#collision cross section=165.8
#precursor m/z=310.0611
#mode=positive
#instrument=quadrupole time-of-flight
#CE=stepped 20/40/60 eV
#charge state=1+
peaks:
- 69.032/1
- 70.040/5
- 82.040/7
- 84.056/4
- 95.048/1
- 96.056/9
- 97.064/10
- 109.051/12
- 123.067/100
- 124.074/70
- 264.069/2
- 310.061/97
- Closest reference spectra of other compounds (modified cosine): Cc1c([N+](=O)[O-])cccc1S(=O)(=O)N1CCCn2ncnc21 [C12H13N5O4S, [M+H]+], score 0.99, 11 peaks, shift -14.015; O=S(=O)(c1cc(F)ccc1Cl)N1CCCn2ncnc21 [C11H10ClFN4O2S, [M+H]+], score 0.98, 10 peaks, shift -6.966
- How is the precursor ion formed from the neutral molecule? [M+H]+
- Suggest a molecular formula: C11H11N5O4S
- What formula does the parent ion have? C11H12N5O4S+
- In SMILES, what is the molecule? O=[N+]([O-])c1ccc(S(=O)(=O)N2CCCn3ncnc32)cc1
